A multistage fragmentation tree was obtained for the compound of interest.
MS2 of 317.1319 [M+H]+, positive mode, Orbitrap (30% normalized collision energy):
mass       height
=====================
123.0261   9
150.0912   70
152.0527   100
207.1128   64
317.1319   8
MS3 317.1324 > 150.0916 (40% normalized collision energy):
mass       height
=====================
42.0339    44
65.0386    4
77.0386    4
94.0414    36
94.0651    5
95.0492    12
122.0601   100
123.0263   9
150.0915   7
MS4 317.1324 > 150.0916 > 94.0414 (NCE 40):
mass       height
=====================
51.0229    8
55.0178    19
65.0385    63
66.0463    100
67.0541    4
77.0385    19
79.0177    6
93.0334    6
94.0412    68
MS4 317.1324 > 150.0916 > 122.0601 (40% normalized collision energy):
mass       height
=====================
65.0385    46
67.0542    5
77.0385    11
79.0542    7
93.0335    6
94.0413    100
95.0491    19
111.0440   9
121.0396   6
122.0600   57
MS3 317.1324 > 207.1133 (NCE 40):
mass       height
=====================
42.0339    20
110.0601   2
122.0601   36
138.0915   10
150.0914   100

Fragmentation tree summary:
C17H21N2O2S+ -(C8H9NOS)-> C9H12NO+ -(C3H6N)-> C6H6O+
C17H21N2O2S+ -(C8H9NOS)-> C9H12NO+ -(C2H4)-> C7H8NO+
C17H21N2O2S+ -(C6H6S)-> C11H15N2O2+
{"formula": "C17H20N2O2S", "smiles": "CCOc1ccc(NC(=O)CN2CCc3sccc3C2)cc1"}
